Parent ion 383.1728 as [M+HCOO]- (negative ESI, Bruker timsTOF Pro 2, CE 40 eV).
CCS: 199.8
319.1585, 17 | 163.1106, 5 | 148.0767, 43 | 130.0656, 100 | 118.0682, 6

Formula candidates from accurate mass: C19H22N4O2 (+0.9 ppm), C16H26ClF3N2 (+2.8 ppm), C14H23ClN8 (+3.5 ppm); 39 CHNOPSFCl formulas within 10 ppm
Give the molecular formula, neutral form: C19H22N4O2
Assign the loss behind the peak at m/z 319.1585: CH4O3
Deduced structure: O=C(NC1CCN(c2ccccn2)C1)NC1c2ccccc2CC1O
